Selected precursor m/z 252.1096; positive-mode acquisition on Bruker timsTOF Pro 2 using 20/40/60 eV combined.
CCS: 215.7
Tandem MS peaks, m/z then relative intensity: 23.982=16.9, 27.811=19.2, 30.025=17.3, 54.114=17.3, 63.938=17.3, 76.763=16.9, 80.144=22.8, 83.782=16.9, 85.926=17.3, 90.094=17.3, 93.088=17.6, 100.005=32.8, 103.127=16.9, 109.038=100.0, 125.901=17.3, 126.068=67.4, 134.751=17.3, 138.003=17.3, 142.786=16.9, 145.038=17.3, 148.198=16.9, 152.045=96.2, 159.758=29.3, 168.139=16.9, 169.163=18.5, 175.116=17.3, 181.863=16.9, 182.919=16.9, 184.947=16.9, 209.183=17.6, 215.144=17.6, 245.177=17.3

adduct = [M+H]+
candidate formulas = C10H13N5O3 (+1.9 ppm), C7H14FN5O4 (-2.6 ppm), C8H18N3O4P (-4.7 ppm), C9H18ClN3O3 (-5.4 ppm); 11 CHNOPSFCl formulas within 10 ppm
formula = C10H13N5O3
fragments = 152.045 C6H6N3O2+; 126.068 C5H8N3O+; 109.038 C5H5N2O+
groups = amide, methoxy, urea, pyrimidine
smiles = COc1nccc(NC(=O)NC2(C(N)=O)CC2)n1
name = 1-{[(2-methoxypyrimidin-4-yl)carbamoyl]amino}cyclopropane-1-carboxamide
